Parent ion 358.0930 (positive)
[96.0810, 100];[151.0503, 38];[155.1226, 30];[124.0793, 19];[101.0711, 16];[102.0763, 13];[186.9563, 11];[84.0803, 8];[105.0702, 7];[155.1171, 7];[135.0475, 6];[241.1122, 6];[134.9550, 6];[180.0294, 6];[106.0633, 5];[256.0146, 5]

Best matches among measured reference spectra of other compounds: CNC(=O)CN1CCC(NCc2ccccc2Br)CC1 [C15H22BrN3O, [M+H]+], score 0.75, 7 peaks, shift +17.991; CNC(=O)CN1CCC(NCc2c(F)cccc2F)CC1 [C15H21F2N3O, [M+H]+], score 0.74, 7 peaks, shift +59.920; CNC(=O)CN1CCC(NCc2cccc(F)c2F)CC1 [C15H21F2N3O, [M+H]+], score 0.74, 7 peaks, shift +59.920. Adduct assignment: [M+H]+. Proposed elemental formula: C15H21BrFN3O. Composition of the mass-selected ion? C15H22BrFN3O+. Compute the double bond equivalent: 6. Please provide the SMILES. CNC(=O)CN1CCC(NCc2ccc(Br)cc2F)CC1. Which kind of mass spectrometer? Bruker timsTOF Pro 2. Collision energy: 40 eV. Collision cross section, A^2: 180.8.
